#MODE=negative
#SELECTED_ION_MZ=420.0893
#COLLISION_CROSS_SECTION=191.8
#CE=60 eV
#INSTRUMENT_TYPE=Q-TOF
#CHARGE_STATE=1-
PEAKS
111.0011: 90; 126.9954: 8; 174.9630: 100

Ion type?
[M+HCOO]-
Mass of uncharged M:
375.0907
Possible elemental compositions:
C14H16ClF2N5O3 (+0.3 ppm), C16H22ClNO5S (+1.0 ppm), C12H23FNO7PS (-1.6 ppm), C11H14FN7O7 (-7.4 ppm); 130 CHNOPSFCl formulas within 10 ppm
From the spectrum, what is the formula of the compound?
C16H22ClNO5S
In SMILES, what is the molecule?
O=C(CCS(=O)(=O)c1cccc(Cl)c1)NCC1(CO)CCOCC1
